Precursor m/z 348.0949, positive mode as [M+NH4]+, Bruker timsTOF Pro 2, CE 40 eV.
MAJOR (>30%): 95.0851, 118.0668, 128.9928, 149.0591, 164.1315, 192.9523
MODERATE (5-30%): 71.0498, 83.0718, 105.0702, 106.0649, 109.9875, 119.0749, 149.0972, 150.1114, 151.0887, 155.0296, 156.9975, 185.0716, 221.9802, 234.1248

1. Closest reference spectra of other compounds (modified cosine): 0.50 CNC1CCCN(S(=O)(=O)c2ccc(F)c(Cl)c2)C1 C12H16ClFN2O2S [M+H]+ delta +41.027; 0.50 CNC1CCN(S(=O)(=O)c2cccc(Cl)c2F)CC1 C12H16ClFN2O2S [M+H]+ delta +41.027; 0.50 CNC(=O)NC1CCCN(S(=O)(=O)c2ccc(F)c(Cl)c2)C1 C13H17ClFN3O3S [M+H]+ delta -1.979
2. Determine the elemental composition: C14H16ClFN2O2S
3. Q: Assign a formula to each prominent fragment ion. 221.9802 C7H6ClFNO2S+; 192.9523 C6H3ClFO2S+; 106.0649 C7H8N+; 105.0702 C8H9+; 95.0851 C7H11+; 83.0718 C5H9N+
4. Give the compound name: 3-chloro-N-[cyano(cyclohexyl)methyl]-2-fluorobenzene-1-sulfonamide
5. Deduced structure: N#CC(NS(=O)(=O)c1cccc(Cl)c1F)C1CCCCC1
